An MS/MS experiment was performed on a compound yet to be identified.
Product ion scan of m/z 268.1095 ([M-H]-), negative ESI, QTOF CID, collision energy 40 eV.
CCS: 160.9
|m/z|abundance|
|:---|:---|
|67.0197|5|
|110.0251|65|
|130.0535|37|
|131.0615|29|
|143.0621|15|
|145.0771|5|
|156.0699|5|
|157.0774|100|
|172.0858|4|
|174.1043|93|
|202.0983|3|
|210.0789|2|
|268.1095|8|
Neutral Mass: 269.1164
Precursor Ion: C15H14N3O2-
Fragments: 174.1043 C10H12N3-; 157.0774 C10H9N2-; 145.0771 C9H9N2-; 143.0621 C9H7N2-; 131.0615 C8H7N2-; 130.0535 C8H6N2-; 110.0251 C5H4NO2-; 67.0197 C4H3O-
Formula: C15H15N3O2
Rdbe: 10
Groups: amide; benzene ring; furan; imidazole
Smiles: O=C(NCCCc1nc2ccccc2[nH]1)c1ccoc1
